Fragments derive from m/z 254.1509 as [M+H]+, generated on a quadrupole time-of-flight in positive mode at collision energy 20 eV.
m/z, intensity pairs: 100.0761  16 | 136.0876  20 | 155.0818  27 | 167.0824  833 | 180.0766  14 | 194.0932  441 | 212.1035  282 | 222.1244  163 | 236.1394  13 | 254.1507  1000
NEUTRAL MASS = 253.1426
FRAGMENTS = 212.1035 C9H14N3O3+; 194.0932 C9H12N3O2+; 167.0824 C8H11N2O2+
FORMULA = C12H19N3O3
RDBE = 5
SMILES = C(=O)(OC)c1c(C)nn(CC(=O)NC(C)C)c1C
